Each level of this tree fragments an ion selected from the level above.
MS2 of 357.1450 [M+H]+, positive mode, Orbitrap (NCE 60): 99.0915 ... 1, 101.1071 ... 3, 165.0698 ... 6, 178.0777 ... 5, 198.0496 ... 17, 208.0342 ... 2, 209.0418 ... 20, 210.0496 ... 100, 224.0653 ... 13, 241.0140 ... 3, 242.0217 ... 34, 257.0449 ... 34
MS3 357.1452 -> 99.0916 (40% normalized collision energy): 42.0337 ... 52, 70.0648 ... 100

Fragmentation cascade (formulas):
C20H25N2S2+ -(C15H14S2)-> C5H11N2+
Give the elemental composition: C20H24N2S2
Deduced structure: CSc1ccc2c(c1)C(N1CCN(C)CC1)Cc1ccccc1S2
Proposed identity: methiothepin
